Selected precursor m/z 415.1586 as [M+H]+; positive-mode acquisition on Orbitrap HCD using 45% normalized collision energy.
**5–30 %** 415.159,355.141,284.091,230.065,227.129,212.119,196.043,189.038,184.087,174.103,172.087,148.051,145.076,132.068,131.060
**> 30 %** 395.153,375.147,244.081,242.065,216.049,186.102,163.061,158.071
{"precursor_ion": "C19H18F3N8+", "fragments": "395.153 C19H17F2N8+, 375.147 C19H16FN8+, 244.081 C9H9F3N5+, 242.065 C9H7F3N5+, 216.049 C7H5F3N5+, 186.102 C11H12N3+, 172.087 C10H10N3+, 158.071 C9H8N3+", "neutral_losses": "FH (hydrogen fluoride) to 395.153", "formula": "C19H17F3N8", "rdbe": "14", "groups": "aniline nitrogen, benzene ring, trifluoromethyl", "smiles": "FC(F)(F)c1nnc2ccc(N3CCCN(c4cnc5ccccc5n4)CC3)nn12"}
